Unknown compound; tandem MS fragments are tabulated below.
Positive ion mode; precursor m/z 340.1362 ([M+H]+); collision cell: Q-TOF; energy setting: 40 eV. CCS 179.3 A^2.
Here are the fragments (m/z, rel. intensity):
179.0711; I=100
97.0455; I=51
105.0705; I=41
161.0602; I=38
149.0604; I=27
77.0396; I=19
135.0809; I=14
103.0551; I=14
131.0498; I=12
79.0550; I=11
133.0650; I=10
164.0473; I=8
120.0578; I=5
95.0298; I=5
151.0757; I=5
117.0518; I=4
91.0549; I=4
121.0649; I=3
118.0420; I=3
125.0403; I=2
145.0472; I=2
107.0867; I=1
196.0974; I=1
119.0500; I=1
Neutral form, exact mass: 339.1282
Formula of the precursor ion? C17H20F2NO4+
Calculated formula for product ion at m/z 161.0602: C10H9O2+
Chemical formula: C17H19F2NO4
Unsaturation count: 8
Enter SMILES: COc1cc(C(=O)O)ccc1CCNC(=O)C1CC2(C1)CC2(F)F
Known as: 4-[2-({1,1-difluorospiro[2.3]hexan-5-yl}formamido)ethyl]-3-methoxybenzoic acid
